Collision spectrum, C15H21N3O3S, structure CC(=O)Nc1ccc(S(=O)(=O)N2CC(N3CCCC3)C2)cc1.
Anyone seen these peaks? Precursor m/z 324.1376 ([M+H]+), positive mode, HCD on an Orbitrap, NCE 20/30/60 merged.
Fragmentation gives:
strong (>30%): 98.0962 [C6H12N+] 110.0962 [C7H12N+] 134.0597 [C8H8NO+] 198.0220 [C8H8NO3S+] 324.1374 [C15H22N3O3S+]
medium (5-30%): 65.0382 [C5H5+] 84.0805 [C5H10N+] 93.0331 108.0440
weak (<5%): 56.0492 [C3H6N+] 97.0883 [C6H11N+] 185.0267
